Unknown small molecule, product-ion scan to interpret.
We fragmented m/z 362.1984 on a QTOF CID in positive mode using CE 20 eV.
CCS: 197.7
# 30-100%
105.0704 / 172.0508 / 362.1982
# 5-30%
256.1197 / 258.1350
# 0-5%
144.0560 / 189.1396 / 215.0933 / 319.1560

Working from [M+H]+: M = 362.1984 - 1.0073 = 361.1911 Da.
Even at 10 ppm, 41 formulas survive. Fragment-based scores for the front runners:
C18H24FN5O2 -0.8 ppm, 100%
C13H25ClFN9 +1.6 ppm, 99%
C19H28N3O2P -2.2 ppm, 81%
C21H23N5O +2.4 ppm, 100%
C18H27N5OS -6.9 ppm, 99%
Fragment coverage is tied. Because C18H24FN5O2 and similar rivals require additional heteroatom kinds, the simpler C21H23N5O is chosen (+2.4 ppm; RDBE 13).
Major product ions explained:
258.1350 C13H16N5O+, loss of C8H8
256.1197 C13H14N5O+, loss of C8H10
172.0508 C9H6N3O+, loss of C12H18N2
105.0704 C8H9+, loss of C13H15N5O
Possible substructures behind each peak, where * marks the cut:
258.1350 *N1CCN(C(=O)c2ccc(-c3ncn[nH]3)cc2)CC1
256.1197 *N1CCN(C(=O)c2ccc(-c3ncn[nH]3)cc2)CC1
172.0508 *C(=O)c1ccc(-c2ncn[nH]2)cc1
105.0704 *Cc1ccccc1C
We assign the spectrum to 1-[(2-methylphenyl)methyl]-4-[4-(1H-1,2,4-triazol-5-yl)benzoyl]piperazine, formula C21H23N5O, SMILES Cc1ccccc1CN1CCN(C(=O)c2ccc(-c3ncn[nH]3)cc2)CC1.
